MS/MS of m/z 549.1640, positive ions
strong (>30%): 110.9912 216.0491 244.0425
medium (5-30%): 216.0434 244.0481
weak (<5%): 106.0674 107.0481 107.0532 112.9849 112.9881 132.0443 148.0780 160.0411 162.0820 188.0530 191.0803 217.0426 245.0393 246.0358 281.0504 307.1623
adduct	[2M+H]+
formula	C14H14N2O2S
fragments	244.0425 C13H10NO2S+, 216.0491 C12H10NOS+, 110.9912 C5H3OS+
smiles	CNC(=O)Cc1ccc(NC(=O)c2cccs2)cc1
instrument	Bruker timsTOF Pro 2
collision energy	60 eV
ccs	221.8
